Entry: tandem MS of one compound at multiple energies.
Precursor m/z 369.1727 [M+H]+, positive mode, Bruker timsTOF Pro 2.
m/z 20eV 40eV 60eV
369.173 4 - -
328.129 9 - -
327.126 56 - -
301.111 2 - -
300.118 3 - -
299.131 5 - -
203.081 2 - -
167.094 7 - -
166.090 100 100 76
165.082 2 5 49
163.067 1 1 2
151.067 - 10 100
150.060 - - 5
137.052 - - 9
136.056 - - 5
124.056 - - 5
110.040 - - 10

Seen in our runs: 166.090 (C9H11FN2+) tops the low-energy scan, 151.067 (C8H8FN2+) tops the high-energy scan.
1. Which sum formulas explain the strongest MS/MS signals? 327.126 C17H16FN4O2+; 166.090 C9H11FN2+; 165.082 C9H10FN2+; 151.067 C8H8FN2+
2. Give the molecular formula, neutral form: C20H21FN4O2
3. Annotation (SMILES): n1oc2nc(C)cc(C(=O)N3CCN(C)c4cc(F)ccc43)c2c1C(C)C
